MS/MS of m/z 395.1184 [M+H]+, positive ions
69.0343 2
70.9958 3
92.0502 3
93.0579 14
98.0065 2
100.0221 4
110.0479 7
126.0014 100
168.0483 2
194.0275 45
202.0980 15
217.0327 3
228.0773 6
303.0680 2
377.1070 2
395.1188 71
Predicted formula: C20H18N4O3S
Give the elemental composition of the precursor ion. C20H19N4O3S+
Q: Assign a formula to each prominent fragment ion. 202.0980 C11H12N3O+; 194.0275 C9H8NO2S+; 126.0014 C5H4NOS+; 110.0479 C5H6N2O+; 93.0579 C6H7N+
Propose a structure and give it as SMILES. O=C(Nc1ncccc1OCc1ccncc1)c1ccc(NC(=O)C2CC2)s1
Which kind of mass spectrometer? Bruker timsTOF Pro 2
Collision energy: 20/40/60 eV combined
CCS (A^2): 195.6
